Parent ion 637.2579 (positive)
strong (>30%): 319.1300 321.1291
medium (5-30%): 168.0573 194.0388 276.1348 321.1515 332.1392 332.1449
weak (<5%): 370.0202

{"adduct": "[2M+H]+", "formula": "C16H19ClN4O", "fragments": "168.0573 C9H11ClN+", "name": "6-chloro-N-[2-(1-methyl-1H-pyrazol-5-yl)ethyl]-1,2,3,4-tetrahydroisoquinoline-2-carboxamide", "smiles": "N1(C(=O)NCCc2ccnn2C)CCc2cc(Cl)ccc2C1", "instrument": "Bruker timsTOF Pro 2", "collision_energy": "40 eV"}
